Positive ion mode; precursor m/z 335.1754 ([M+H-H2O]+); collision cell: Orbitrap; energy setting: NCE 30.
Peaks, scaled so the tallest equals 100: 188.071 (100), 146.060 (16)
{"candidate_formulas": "C21H24N2O3 (0.0 ppm), C14H30ClN4O2P (-2.3 ppm), C15H25N6O2P (+2.9 ppm), C19H29O4P (-4.7 ppm); 23 CHNOPSFCl formulas within 5 ppm", "formula": "C21H24N2O3", "smiles": "CC(=O)N1CCc2cc(C(=O)NCC(O)c3cc(C)cc(C)c3)ccc21"}
